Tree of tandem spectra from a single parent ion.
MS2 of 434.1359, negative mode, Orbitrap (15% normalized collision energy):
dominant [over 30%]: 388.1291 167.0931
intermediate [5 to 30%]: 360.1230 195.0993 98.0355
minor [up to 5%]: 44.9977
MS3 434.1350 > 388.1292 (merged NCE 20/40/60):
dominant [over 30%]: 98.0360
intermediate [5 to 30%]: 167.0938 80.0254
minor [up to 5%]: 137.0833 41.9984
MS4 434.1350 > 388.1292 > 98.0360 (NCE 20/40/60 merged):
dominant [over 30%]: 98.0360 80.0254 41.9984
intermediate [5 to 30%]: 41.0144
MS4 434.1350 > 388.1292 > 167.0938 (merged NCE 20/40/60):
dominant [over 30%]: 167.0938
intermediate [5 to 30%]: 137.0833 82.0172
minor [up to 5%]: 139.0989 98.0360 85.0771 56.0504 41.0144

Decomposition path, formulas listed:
C18H21ClN7O4- -(CH2O2)-> C17H19ClN7O2- -(C10H8ClN3O)-> C7H11N4O-
Note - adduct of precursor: [M+HCOO]-. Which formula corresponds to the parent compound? C17H20ClN7O2. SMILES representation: C(=O)(NC1CCc2c(Cl)cccc21)N1CCN(C(=O)Cn2cnnn2)CC1.
